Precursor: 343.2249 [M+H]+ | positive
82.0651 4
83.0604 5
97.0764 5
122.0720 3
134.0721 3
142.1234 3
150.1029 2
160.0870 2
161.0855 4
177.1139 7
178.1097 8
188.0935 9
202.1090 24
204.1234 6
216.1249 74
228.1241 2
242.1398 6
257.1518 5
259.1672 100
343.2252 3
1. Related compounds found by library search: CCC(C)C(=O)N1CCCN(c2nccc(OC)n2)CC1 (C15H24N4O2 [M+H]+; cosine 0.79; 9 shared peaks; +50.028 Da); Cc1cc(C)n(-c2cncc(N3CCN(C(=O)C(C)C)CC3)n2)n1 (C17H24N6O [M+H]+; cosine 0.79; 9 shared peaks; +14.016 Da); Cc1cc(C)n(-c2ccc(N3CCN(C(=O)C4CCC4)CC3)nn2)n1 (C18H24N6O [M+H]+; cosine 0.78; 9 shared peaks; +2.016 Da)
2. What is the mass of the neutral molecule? 342.2168
3. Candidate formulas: C18H26N6O (+2.4 ppm), C17H30N2O5 (+6.3 ppm), C14H32ClFN4O2 (-6.3 ppm), C15H32F2N2O2S (+6.9 ppm), C15H30N6OS (-7.5 ppm); 25 CHNOPSFCl formulas within 10 ppm
4. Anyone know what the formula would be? C18H26N6O
5. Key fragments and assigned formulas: 259.1672 C13H19N6+, 216.1249 C11H14N5+, 202.1090 C10H12N5+, 188.0935 C9H10N5+, 177.1139 C9H13N4+
6. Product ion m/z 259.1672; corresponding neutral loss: C5H8O
7. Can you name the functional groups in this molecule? amide, pyrazole
8. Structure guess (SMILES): Cc1ccn(-c2ccc(N3CCCN(C(=O)C(C)(C)C)CC3)nn2)n1
9. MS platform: Bruker timsTOF Pro 2
10. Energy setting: 40 eV
11. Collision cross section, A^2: 182.1
